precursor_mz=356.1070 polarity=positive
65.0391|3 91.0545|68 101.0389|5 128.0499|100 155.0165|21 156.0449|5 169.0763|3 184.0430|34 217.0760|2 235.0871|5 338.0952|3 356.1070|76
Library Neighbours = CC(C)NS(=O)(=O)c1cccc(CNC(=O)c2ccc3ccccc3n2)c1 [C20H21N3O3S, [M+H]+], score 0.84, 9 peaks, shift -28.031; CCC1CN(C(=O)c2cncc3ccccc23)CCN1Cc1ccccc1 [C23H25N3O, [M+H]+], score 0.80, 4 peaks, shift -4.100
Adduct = [M+H]+
Neutral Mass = 355.0991
Candidate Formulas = C10H16ClF6N5 (-0.3 ppm), C18H15ClFN5 (-0.8 ppm), C12H16F3N3O6 (+1.7 ppm), C18H17N3O3S (+1.9 ppm), C17H22ClNO3S (-3.3 ppm); 95 CHNOPSFCl formulas within 10 ppm
Formula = C18H17N3O3S
Fragments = 184.0430 C8H10NO2S+; 128.0499 C9H6N+; 91.0545 C7H7+
Diagnostic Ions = 91.0545 = benzyl/tropylium
Smiles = CNS(=O)(=O)c1cccc(CNC(=O)c2ccc3ccccc3n2)c1
Instrument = Bruker timsTOF Pro 2
Collision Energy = stepped 20/40/60 eV
Ccs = 183.2
